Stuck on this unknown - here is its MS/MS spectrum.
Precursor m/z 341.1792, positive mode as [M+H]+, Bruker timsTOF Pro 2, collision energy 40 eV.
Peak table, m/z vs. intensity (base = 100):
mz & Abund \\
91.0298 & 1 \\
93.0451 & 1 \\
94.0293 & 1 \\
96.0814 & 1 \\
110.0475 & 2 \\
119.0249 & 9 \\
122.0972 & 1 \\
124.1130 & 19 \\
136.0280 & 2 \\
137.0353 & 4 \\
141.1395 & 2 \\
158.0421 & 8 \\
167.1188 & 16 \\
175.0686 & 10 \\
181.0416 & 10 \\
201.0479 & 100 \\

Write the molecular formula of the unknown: C16H22F2N4O2. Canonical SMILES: O=C(Nc1cccc(OCC(F)F)n1)NC1CCN(C2CC2)CC1.
